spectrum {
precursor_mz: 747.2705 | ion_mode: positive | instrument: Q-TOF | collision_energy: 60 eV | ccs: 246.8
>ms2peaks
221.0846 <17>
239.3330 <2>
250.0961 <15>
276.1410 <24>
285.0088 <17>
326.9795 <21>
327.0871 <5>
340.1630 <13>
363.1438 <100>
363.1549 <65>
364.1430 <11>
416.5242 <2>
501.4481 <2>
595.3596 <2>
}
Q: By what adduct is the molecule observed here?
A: [2M+Na]+
Q: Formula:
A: C17H19FN4O4
Q: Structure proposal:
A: CCCc1nc(C(=O)N2CCOC(C(=O)O)C2)nn1-c1ccccc1F
